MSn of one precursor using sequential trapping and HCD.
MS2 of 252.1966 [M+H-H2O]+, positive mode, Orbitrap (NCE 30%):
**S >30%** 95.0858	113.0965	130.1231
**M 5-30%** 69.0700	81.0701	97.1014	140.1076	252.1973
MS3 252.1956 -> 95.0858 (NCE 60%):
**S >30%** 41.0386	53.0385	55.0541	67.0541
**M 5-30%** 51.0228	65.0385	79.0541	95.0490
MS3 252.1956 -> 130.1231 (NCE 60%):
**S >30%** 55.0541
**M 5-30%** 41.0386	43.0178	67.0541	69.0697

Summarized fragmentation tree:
C15H26NO2+ -(C8H15NO2)-> C7H11+
C15H26NO2+ -(C8H10O)-> C7H16NO+
{"formula": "C15H27NO3", "smiles": "CC(NC(=O)CC1(O)CCCCC1)C1CCOCC1"}
